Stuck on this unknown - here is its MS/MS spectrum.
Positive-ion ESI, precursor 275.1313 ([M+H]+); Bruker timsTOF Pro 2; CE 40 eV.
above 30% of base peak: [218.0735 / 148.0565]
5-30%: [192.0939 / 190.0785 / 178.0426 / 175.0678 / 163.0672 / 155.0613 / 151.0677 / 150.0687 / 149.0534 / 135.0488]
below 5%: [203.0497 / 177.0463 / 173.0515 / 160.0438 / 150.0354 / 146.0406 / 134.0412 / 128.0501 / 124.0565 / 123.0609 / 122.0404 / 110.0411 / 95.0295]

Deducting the [M+H]+ adduct from the precursor gives 275.1313 - 1.0073 = 274.1240 Da.
Against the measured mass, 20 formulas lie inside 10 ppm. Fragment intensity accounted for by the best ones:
C6H17ClF2N8 +2.7 ppm, 47%
C14H15FN4O +3.8 ppm, 98%
C17H14N4 +7.9 ppm, 47%
C7H12F2N10 +9.4 ppm, 95%
Unlike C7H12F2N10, C14H15FN4O can explain m/z 150.0687, namely as C7H8N3O+.
In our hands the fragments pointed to C14H15FN4O: +3.8 ppm, RDBE 9.
Major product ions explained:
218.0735 C11H9FN3O+, loss of C3H7N
192.0939 C10H11FN3+, loss of C4H5NO
190.0785 C10H9FN3+, loss of C4H7NO
175.0678 C10H8FN2+, loss of C4H8N2O
163.0672 C9H8FN2+, loss of C5H8N2O
160.0438 C9H5FN2+, loss of C5H11N2O
150.0687 C7H8N3O+, loss of C7H8FN
Taken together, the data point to Cc1cc(NC(=O)NC2CC2)nn1-c1cccc(F)c1 (C14H15FN4O).
